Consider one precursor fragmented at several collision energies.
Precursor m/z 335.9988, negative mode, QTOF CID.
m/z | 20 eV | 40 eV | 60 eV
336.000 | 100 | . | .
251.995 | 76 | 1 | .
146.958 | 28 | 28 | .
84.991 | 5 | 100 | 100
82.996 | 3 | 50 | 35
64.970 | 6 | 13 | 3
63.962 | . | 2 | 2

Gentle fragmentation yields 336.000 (C12H9F3NO3S2-) as the main ion, while stronger fragmentation makes 84.991 (CF3O-) the main ion.
Adduct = [M-H]-
Fragments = 251.995 C8H5F3NO3S-, 146.958 C4H3O2S2-, 84.991 CF3O-, 82.996 C4H3S-, 64.970 HO2S-
Formula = C12H10F3NO3S2
Name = N-{[2-(trifluoromethoxy)phenyl]methyl}thiophene-3-sulfonamide
Smiles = O=S(=O)(NCc1ccccc1OC(F)(F)F)c1ccsc1
